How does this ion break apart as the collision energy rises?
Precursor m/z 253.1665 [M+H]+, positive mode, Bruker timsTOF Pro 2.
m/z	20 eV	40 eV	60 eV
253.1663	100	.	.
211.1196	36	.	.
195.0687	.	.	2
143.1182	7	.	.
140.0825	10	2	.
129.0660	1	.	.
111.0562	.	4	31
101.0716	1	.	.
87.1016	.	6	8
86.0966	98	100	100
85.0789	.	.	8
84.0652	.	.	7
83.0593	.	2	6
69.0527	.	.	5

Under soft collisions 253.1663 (C12H21N4O2+) leads; under hard collisions 86.0966 (C5H12N+) leads.
FRAGMENTS	211.1196 C9H15N4O2+; 140.0825 C6H10N3O+; 111.0562 C5H7N2O+; 86.0966 C5H12N+
FORMULA	C12H20N4O2
SMILES	CC(C)N(C)CC(=O)NCc1nc(C2CC2)no1
